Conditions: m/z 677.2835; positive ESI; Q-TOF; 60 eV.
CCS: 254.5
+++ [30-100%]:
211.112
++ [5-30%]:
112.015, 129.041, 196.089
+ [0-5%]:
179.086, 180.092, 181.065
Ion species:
[2M+H]+
Determine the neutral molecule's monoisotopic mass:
338.1379
Which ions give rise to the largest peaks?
211.112 C15H15O+; 129.041 C3H5N4O2+; 112.015 C3H2N3O2+
Neutral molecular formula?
C18H18N4O3
Which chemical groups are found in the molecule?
amide, methoxy, benzene ring
Enter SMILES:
[nH]1[nH]c(C(=O)NC(C)c2ccc(-c3ccccc3OC)cc2)nc1=O
